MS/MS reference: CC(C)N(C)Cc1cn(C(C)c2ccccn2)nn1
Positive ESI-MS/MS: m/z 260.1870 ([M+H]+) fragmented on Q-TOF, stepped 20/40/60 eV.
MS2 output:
# less abundant [5-30%]
78.035, 117.058, 143.061, 144.068, 159.092, 232.181, 260.187
# abundant [30-100%]
106.066
Ion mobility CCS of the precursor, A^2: 165.9
